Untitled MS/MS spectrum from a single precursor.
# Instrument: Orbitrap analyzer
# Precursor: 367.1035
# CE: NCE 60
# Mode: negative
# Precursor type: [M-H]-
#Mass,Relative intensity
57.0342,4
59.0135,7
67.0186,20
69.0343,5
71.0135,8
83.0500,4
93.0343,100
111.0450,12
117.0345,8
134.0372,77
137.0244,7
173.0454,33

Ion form [M-H]-; neutral M computed as 367.1035 + 1.0073 = 368.1108.
Candidates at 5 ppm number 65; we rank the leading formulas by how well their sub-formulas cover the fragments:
C13H16F4N4O4 0.0 ppm, 100%
C17H20O9 +0.1 ppm, 100%
C11H13FN10O4 +0.7 ppm, 100%
Coverage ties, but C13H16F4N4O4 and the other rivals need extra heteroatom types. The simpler C17H20O9 is right (+0.1 ppm; RDBE 8).
Which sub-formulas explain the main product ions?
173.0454 C7H9O5-, loss of C10H10O4
134.0372 C8H6O2-, loss of C9H13O7
111.0450 C6H7O2-, loss of C11H12O7
93.0343 C6H5O-, loss of C11H14O8
67.0186 C4H3O-, loss of C13H16O8
Fragments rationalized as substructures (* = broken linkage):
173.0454 *C1C(O)CC(O)(C(=O)O)CC1O
134.0372 *C=Cc1ccc(O)c(O*)c1
111.0450 *Oc1cc(*)ccc1O
93.0343 *c1ccc(O)c(*)c1
So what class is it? Organic oxygen compounds > Organooxygen compounds > Alcohols and polyols
Compound: 4-Feruloylquinic acid. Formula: C17H20O9. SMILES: COc1cc(C=CC(=O)OC2C(O)CC(O)(C(=O)O)CC2O)ccc1O.
